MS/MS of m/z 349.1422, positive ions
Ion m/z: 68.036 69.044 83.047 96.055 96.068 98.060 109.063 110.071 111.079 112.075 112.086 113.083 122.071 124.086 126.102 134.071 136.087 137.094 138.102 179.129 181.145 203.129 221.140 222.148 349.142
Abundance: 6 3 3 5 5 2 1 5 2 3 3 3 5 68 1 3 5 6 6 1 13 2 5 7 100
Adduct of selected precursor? [M+H]+. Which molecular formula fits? C17H21ClN4O2. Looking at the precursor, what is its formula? C17H22ClN4O2+. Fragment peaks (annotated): 181.145 C9H17N4+, 138.102 C7H12N3+, 137.094 C7H11N3+, 124.086 C6H10N3+, 68.036 C3H4N2+. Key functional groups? amide, benzene ring, piperazine, imidazole, aryl chloride. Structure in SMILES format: CCn1ccnc1N1CCN(C(=O)COc2ccc(Cl)cc2)CC1. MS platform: Orbitrap ID-X. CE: NCE 20/30/45/60 merged.
